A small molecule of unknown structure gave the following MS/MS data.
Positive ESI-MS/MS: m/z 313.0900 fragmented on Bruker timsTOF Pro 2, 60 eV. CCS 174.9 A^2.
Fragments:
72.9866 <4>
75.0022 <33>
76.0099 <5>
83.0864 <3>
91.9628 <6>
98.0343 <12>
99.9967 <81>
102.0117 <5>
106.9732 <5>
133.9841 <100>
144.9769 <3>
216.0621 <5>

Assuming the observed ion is [M+H]+, M is 313.0900 - 1.0073 = 312.0827 Da.
Formula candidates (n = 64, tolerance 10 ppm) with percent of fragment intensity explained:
C11H16N6OS2 +0.1 ppm, 100%
C8H17FN6O2S2 -3.6 ppm, 100%
C10H20N2O5S2 +4.4 ppm, 100%
C9H21N4O2PS2 -5.2 ppm, 100%
Coverage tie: C11H16N6OS2 and C10H20N2O5S2. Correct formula C11H16N6OS2, mass error +0.1 ppm, RDBE 7.
Formulas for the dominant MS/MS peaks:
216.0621 C8H14N3S2+, loss of C3H3N3O
133.9841 C2H4N3S2+, loss of C9H13N3O
102.0117 C2H4N3S+, loss of C9H13N3OS
99.9967 C2H2N3S+, loss of C9H15N3OS
98.0343 C3H4N3O+, loss of C8H13N3S2
83.0864 C6H11+, loss of C5H6N6OS2
Our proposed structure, Nc1nnc(CSc2nnc(NC3CCCCC3)s2)o1, matches the formula C11H16N6OS2.
